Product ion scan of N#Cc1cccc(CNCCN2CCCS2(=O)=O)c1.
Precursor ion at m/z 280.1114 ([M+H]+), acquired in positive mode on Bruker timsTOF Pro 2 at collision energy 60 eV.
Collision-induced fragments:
strong (>30%): 89.039 116.050
medium (5-30%): 90.034
weak (<5%): 63.023
Ion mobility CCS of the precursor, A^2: 167.0
